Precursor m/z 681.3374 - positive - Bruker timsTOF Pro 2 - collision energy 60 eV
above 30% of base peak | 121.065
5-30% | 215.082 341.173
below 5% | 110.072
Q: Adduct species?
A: [2M+H]+
Q: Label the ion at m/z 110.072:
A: C5H8N3+
Q: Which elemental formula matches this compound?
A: C17H20N6O2
Q: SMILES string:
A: COc1ccc(Cn2cc(C(=O)NCc3nnc(C)n3C)cn2)cc1
